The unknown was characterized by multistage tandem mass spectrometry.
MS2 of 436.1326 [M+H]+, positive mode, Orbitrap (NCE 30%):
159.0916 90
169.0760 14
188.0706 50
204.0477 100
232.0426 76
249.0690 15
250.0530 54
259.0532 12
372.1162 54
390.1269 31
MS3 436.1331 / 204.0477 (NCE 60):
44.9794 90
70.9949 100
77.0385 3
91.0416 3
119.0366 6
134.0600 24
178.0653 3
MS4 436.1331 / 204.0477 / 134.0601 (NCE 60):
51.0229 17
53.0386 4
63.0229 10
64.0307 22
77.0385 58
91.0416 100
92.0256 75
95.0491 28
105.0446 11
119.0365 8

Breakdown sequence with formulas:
C23H22N3O4S+, minus C12H12N2O3 gives C11H10NOS+
FORMULA: C23H21N3O4S
SMILES: c1[nH]c2ccccc2c1CC(NC(=O)Cc1csc(-c2cccc(OC)c2)n1)C(=O)O
